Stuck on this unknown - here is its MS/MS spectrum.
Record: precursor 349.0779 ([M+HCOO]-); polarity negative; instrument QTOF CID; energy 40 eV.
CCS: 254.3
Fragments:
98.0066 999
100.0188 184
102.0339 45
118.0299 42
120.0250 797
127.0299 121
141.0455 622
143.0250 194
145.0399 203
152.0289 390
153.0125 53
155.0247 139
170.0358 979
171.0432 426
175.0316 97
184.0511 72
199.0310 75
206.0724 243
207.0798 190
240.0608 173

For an [M+HCOO]- ion, the uncharged species has mass 349.0779 - 44.9982 = 304.0797 Da.
Formula: C14H13FN4OS, +0.9 ppm, RDBE 10 (one of 58 candidates at 10 ppm).
Product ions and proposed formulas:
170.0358 C9H4N3O-, loss of C6H10FNO2S
152.0289 C6H6N3S-, loss of C9H8FNO3
143.0250 C8H3N2O-, loss of C7H11FN2O2S
127.0299 C8H3N2-, loss of C7H11FN2O3S
120.0250 C7H3FN-, loss of C8H11N3O3S
100.0188 C7H2N-, loss of C8H12FN3O3S
98.0066 C4H4NS-, loss of C11H10FN3O3
Fragment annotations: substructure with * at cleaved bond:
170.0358 *NC(=O)NCc1ccc(C#N)cc1*
127.0299 *NCc1ccc(C#N)cc1*
120.0250 *c1ccc(C#N)cc1F
100.0188 *c1ccc(C#N)cc1*
Structure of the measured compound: 1-[(4-cyano-2-fluorophenyl)methyl]-3-[(4-methyl-1,3-thiazol-2-yl)methyl]urea, C14H13FN4OS, Cc1csc(CNC(=O)NCc2ccc(C#N)cc2F)n1.
